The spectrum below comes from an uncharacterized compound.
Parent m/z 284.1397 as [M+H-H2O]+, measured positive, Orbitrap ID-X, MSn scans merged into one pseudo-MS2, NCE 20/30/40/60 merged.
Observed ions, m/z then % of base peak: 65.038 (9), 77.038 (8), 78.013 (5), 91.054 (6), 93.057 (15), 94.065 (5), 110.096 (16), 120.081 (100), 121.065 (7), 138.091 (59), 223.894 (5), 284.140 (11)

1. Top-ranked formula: C16H19N3O3
2. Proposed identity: Febrifugine
3. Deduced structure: O=C(CC1NCCCC1O)Cn1cnc2ccccc2c1=O
4. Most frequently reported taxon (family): Hydrangeaceae
